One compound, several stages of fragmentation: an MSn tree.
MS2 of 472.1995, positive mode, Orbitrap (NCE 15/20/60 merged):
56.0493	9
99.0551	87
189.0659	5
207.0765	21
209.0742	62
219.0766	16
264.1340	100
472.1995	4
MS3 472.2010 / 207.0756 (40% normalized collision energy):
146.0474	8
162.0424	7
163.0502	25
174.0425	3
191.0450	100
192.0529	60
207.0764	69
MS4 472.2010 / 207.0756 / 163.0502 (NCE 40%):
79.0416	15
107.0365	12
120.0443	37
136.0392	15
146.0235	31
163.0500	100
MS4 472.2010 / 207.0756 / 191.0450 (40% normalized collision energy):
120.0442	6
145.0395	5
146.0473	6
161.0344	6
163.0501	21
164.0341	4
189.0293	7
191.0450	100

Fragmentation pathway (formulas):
C23H30N5O4S+, minus C13H19N3OS gives C10H11N2O3+, minus C2H4O gives C8H7N2O2+
C23H30N5O4S+, minus C13H19N3OS gives C10H11N2O3+, minus CH4 gives C9H7N2O3+
ADDUCT	[M+H]+
FORMULA	C23H29N5O4S
SMILES	c1(OC)cc2c(=O)[nH]c(CN(CC)C(=O)NCCN3CCc4sccc4C3)nc2cc1OC
